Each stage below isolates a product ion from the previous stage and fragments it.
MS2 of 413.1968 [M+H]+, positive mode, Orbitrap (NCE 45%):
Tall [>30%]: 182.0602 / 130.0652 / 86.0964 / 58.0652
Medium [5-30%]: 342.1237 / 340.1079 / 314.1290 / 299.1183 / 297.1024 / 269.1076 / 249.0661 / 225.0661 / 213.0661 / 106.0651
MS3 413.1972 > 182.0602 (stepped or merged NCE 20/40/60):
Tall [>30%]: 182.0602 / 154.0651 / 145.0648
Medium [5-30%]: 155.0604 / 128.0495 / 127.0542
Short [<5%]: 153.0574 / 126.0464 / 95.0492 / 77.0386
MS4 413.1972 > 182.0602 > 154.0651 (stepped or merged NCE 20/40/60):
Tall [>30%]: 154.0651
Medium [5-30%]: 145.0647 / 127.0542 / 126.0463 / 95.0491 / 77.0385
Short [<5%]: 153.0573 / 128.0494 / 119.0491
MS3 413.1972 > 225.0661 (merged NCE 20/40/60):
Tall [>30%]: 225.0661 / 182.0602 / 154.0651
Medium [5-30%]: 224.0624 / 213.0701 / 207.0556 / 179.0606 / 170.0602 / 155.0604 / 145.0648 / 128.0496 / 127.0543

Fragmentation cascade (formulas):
C25H25N4O2+ -(C12H16N2)-> C13H9N2O2+
Empirical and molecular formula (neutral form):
C25H24N4O2
Compound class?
N-alkylindoles
Proposed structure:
CN(C)CCCn1cc(C2=C(c3c[nH]c4ccccc34)C(=O)NC2=O)c2ccccc21
What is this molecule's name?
bisindolylmaleimide i
